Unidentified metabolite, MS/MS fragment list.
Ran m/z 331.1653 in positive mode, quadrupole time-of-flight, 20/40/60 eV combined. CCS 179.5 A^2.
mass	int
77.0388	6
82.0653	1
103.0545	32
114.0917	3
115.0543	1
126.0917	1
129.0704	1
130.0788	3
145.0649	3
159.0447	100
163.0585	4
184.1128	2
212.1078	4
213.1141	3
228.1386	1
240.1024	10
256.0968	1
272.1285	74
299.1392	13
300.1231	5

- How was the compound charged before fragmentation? [M+H]+
- Which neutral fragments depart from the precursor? CH5N (methylamine) to 300.1231, CH4O (methanol) to 299.1392
- What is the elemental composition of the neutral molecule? C18H22N2O4
- SMILES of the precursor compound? CNC(=O)C1(COC)CCCN1C(=O)c1cc2cc(C)ccc2o1
